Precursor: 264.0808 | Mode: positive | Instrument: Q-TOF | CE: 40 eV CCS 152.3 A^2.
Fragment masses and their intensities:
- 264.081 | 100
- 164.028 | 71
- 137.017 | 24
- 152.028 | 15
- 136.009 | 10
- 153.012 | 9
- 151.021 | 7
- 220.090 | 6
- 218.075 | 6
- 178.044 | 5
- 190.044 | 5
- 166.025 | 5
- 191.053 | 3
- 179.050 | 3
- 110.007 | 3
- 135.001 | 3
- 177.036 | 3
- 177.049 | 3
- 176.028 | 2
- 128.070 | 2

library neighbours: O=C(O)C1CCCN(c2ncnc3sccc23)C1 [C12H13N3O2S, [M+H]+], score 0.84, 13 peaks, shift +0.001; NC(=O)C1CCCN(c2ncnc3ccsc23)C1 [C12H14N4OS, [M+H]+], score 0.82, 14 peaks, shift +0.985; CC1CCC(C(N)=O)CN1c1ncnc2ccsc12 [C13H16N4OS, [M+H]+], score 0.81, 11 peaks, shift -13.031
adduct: [M+H]+
formula: C12H13N3O2S
precursor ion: C12H14N3O2S+
fragments: 220.090 C11H14N3S+; 218.075 C11H12N3S+; 190.044 C9H8N3S+; 178.044 C8H8N3S+; 164.028 C7H6N3S+; 152.028 C6H6N3S+; 137.017 C6H5N2S+; 136.009 C6H4N2S+
smiles: O=C(O)C1CCCN(c2ncnc3ccsc23)C1
